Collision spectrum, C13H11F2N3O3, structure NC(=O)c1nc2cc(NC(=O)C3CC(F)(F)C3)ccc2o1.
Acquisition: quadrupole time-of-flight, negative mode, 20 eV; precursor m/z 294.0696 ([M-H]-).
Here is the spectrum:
159.0201 5 C8H3N2O2-
211.0513 13 C12H7N2O2-
231.0577 100 C12H8FN2O2-
251.0647 27 C12H9F2N2O2-
254.0562 4 C13H8N3O3-
274.0630 87 C13H9FN3O3-
294.0702 18 C13H10F2N3O3-
CCS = 178.9
